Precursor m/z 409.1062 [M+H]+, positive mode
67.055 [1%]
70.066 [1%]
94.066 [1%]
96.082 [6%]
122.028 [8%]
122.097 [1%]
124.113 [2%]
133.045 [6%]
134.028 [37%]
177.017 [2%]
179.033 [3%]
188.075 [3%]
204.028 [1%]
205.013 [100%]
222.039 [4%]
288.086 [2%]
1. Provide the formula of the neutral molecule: C19H21FN2O3S2
2. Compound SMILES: O=C(NC(CN1CCCS1(=O)=O)C1CC1)c1ccc(-c2ccccc2F)s1
3. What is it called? N-[1-cyclopropyl-2-(1,1-dioxo-1lambda6,2-thiazolidin-2-yl)ethyl]-5-(2-fluorophenyl)thiophene-2-carboxamide
4. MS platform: Bruker timsTOF Pro 2
5. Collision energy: 40 eV
6. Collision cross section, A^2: 196.4
